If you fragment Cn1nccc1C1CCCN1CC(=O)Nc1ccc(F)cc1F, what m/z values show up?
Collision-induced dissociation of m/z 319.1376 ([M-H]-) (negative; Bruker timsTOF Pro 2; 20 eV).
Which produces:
high, over 30%: 136.019 / 299.131 [C16H16FN4O-] / 319.135 [C16H17F2N4O-]
mid, 5 to 30%: 174.106
low, up to 5%: 127.030 / 128.071 / 128.077 / 128.080 / 174.102 [C10H12N3-] / 191.063 [C10H8FN2O-] / 279.124 [C16H15N4O-] / 281.124 [C13H15F2N4O-]
